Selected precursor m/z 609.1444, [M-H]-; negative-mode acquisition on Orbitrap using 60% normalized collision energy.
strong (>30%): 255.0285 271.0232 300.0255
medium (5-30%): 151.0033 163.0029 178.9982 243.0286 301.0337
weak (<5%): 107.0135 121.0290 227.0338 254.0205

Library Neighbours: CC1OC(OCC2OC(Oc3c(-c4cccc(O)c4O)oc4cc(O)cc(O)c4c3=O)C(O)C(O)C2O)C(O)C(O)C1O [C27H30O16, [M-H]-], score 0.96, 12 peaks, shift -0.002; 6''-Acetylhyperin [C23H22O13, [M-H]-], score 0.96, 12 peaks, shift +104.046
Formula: C27H30O16
Precursor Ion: C27H29O16-
Fragments: 300.0255 C15H8O7-, 271.0232 C14H7O6-, 255.0285 C14H7O5-
Class: Flavonoids / Flavonoid glycosides
Np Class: Shikimates and Phenylpropanoids > Flavonoids > Flavonols
Smiles: CC1OC(OCC2OC(Oc3c(-c4ccc(O)c(O)c4)oc4cc(O)cc(O)c4c3=O)C(O)C(O)C2O)C(O)C(O)C1O
Reported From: Hypericum perforatum, Styphnolobium japonicum, Vitis vinifera, among others
